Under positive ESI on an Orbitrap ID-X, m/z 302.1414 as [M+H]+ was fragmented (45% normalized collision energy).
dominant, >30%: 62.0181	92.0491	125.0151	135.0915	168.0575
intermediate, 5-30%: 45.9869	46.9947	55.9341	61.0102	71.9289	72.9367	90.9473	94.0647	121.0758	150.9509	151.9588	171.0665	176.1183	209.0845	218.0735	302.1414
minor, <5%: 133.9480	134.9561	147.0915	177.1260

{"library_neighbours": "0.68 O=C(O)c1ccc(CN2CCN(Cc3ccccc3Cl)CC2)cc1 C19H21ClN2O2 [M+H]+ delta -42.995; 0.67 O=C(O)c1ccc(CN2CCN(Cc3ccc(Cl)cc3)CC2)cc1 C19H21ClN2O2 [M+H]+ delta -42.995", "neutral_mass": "301.1346", "candidate_formulas": "C9H24ClN5O2S (+0.7 ppm), C15H16FN5O (+0.8 ppm), C11H21F2NO6 (+1.4 ppm), C17H20ClN3 (-1.5 ppm), C13H21FN3O2P (-4.7 ppm); 12 CHNOPSFCl formulas within 5 ppm", "formula": "C17H20ClN3", "fragments": "176.1183 C10H14N3+; 168.0575 C9H11ClN+; 135.0915 C8H11N2+; 125.0151 C7H6Cl+; 92.0491 C6H6N+", "smiles": "Clc1cccc(CN2CCN(Cc3cccnc3)CC2)c1", "name": "1-(3-chlorobenzyl)-4-(3-pyridinylmethyl)piperazine"}
